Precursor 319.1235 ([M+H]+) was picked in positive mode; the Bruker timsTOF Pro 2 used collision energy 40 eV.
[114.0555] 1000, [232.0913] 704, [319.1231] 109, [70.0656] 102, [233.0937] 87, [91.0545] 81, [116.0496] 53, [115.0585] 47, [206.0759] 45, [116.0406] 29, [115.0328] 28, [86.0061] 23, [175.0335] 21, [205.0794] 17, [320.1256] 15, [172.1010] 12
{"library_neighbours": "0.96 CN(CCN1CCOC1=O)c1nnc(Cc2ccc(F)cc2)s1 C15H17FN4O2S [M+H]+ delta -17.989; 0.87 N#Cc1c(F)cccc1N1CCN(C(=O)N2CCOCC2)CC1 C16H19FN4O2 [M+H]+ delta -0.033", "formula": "C15H18N4O2S", "diagnostic_ions": "91.0545 = benzyl/tropylium", "smiles": "CN(CCN1CCOC1=O)c1nnc(Cc2ccccc2)s1"}
